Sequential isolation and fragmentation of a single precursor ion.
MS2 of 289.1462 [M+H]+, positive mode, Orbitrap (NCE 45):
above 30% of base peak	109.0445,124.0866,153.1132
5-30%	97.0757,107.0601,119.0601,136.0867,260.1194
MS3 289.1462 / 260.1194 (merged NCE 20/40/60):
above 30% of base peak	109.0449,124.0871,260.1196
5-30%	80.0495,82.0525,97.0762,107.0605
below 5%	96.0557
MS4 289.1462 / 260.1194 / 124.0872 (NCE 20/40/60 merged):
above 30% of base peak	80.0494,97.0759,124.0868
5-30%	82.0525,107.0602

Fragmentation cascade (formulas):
C15H18FN4O+, minus CH3N gives C14H15FN3O+, minus C8H5FO gives C6H10N3+
Determine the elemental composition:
C15H17FN4O
Structure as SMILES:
O=C(Cc1cccc(F)c1)Nc1cn[nH]c1C1CCNC1
